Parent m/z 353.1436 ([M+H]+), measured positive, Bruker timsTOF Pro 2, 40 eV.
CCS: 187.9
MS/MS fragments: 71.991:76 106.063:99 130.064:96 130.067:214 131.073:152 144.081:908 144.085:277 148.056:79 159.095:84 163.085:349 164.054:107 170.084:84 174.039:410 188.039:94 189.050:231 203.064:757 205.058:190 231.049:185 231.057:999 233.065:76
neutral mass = 352.1358
precursor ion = C19H21N4OS+
fragments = 203.064 C11H11N2S+; 189.050 C10H9N2S+; 174.039 C10H8NS+; 71.991 C2H2NS+
formula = C19H20N4OS
rdbe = 12
groups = amide, thioether, benzene ring, pyridine, imidazole
smiles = Cc1ccccc1-n1ccnc1SCC(=O)NC(C)c1ccccn1
